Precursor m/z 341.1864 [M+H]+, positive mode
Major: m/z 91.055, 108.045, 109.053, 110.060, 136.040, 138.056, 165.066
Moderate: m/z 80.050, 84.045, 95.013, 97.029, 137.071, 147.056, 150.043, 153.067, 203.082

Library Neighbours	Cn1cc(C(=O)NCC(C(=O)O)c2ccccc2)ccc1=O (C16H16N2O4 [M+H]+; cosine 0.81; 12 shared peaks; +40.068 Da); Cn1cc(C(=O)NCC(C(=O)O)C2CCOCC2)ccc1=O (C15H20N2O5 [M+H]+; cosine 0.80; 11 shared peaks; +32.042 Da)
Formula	C20H24N2O3
Smiles	Cn1cc(C(=O)N(Cc2ccccc2)CC2(O)CCCC2)ccc1=O
Name	N-benzyl-N-[(1-hydroxycyclopentyl)methyl]-1-methyl-6-oxo-1,6-dihydropyridine-3-carboxamide
Instrument	Bruker timsTOF Pro 2
Collision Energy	60 eV
Ccs	184.4
